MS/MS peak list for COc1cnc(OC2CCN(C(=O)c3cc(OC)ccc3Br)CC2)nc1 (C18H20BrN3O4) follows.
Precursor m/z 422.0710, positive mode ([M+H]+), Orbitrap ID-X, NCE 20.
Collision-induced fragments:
m/z                relative abundance
-------------------------------------
127.050            19
212.955            41
294.013            3
296.028            100
